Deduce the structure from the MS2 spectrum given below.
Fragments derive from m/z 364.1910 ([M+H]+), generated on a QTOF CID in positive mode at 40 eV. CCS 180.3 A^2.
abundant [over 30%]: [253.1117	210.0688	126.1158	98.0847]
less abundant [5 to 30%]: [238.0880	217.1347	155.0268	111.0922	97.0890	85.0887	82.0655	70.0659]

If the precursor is [M+H]+, then M = 364.1910 - 1.0073 = 363.1837 Da.
Searched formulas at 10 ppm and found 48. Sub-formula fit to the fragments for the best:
C14H27FN5O3P +0.5 ppm, 98%
C16H25N7OS -1.1 ppm, 100%
C18H26ClN5O +3.1 ppm, 100%
C14H30N5O2PS -5.7 ppm, 98%
Explained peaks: C18H26ClN5O ties C16H25N7OS. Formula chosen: C18H26ClN5O (+3.1 ppm, RDBE 8).
So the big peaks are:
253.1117 C13H18ClN2O+, loss of C5H9N3
210.0688 C11H13ClNO+, loss of C7H14N4
126.1158 C7H14N2+, loss of C11H13ClN3O
98.0847 C5H10N2+, loss of C13H17ClN3O
97.0890 C6H11N+, loss of C12H16ClN4O
Likely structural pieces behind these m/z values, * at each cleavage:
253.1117 *CN1CCN(CCOc2ccccc2Cl)CC1
126.1158 *CCN1CCN(C*)CC1
Conclusion: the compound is CCn1c(C)nnc1CN1CCN(CCOc2ccccc2Cl)CC1, formula C18H26ClN5O.
